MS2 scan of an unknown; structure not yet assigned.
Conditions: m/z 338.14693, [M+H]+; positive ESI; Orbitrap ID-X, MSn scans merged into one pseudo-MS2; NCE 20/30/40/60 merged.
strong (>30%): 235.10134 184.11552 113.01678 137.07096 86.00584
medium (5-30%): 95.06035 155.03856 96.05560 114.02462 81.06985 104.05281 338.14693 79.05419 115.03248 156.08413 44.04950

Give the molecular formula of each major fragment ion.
235.10134 C11H15N4S+; 184.11552 C10H18NS+; 155.03856 C5H7N4S+; 86.00584 C3H4NS+; 81.06985 C6H9+
The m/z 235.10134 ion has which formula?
C11H15N4S+
The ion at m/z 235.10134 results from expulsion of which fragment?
C4H9NS
Give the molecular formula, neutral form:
C15H23N5S2
Unsaturation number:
7
Predicted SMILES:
Cc1cn2nc(NCC3(N4CCSCC4)CCCC3)sc2n1
